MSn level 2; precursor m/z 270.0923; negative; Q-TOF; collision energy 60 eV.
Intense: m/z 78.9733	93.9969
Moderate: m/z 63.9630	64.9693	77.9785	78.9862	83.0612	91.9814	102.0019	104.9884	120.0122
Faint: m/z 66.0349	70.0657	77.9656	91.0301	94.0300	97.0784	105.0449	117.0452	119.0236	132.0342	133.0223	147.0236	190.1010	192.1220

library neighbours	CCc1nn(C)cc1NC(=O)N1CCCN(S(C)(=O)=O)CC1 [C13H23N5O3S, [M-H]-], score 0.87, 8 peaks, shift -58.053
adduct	[M-H]-
candidate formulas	C11H17N3O3S (+1.9 ppm), C10H19ClFNO4 (+3.4 ppm), C6H18ClN7OS (+5.1 ppm); 26 CHNOPSFCl formulas within 10 ppm
formula	C11H17N3O3S
precursor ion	C11H16N3O3S-
fragments	93.9969 CH4NO2S-, 83.0612 C4H7N2-, 78.9862 CH3O2S-, 78.9733 HNO2S-, 63.9630 O2S-
smiles	C1CN(S(C)(=O)=O)CCCN1C(=O)c1cc[nH]c1
